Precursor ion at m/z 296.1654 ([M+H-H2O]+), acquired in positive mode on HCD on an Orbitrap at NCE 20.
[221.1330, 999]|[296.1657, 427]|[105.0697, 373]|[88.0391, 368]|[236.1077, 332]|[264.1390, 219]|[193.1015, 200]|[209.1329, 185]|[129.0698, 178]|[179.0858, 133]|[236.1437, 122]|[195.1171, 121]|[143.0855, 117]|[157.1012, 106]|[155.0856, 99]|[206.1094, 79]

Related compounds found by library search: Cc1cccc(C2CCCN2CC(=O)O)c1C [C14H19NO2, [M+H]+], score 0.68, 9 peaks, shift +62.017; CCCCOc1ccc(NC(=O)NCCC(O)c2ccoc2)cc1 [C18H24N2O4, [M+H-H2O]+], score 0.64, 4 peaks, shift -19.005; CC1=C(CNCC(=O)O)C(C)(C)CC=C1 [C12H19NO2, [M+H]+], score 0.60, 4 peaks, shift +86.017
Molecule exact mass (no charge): 313.1678
Which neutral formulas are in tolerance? C14H26F3NOS (-0.1 ppm), C12H23N7OS (+0.7 ppm), C19H23NO3 (+2.9 ppm), C13H25F2NO5 (-4.4 ppm), C11H27N3O5S (+4.9 ppm); 14 CHNOPSFCl formulas within 5 ppm
Based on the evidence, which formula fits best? C19H23NO3
Structure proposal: COC(=O)N1CCC2C1CCCC2(O)C#Cc1cccc(C)c1
Annotated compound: Mavoglurant
